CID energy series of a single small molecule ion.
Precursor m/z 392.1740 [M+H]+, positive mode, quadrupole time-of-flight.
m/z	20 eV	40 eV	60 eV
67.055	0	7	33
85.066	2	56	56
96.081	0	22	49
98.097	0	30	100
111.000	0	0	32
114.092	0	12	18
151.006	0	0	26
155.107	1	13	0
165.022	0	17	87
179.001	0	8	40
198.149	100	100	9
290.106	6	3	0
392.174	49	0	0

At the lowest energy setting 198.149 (C11H20NO2+) is the base peak; at the highest, 98.097 (C6H12N+) is.
Peak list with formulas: 198.149 C11H20NO2+, 179.001 C8H4ClN2O+, 165.022 C8H6ClN2+, 155.107 C9H15O2+, 151.006 C7H4ClN2+, 114.092 C6H12NO+, 111.000 C6H4Cl+, 98.097 C6H12N+. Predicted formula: C20H26ClN3O3. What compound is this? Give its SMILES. Clc1ccc(-c2noc(CCN3CCC(OCC4CCCO4)CC3)n2)cc1.
